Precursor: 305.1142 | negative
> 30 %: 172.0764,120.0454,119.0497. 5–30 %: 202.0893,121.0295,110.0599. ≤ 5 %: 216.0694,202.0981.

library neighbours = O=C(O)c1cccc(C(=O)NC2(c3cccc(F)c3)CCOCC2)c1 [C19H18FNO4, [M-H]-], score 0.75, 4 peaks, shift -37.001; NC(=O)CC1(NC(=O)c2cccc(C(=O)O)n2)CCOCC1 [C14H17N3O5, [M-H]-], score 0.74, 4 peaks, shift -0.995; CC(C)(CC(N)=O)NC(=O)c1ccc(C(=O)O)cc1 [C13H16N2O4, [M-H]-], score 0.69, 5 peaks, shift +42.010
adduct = [M-H]-
candidate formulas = C15H18N2O5 (-0.3 ppm), C14H24FO2PS (-1.3 ppm), C18H17F3O (-5.5 ppm), C10H19ClF4N4 (-6.4 ppm), C9H16F2N8S (+9.2 ppm); 41 CHNOPSFCl formulas within 10 ppm
formula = C15H18N2O5
fragments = 202.0893 C12H12NO2-, 172.0764 C11H10NO-, 121.0295 C7H5O2-, 120.0454 C7H6NO-, 110.0599 C6H8NO-
rdbe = 8
groups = carboxylic acid; amide; benzene ring
smiles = c1cc(C(=O)NC2(CC(N)=O)CCOCC2)ccc1C(=O)O
name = 4-{[4-(carbamoylmethyl)oxan-4-yl]carbamoyl}benzoic acid
instrument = Bruker timsTOF Pro 2
collision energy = 40 eV
ccs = 194.9
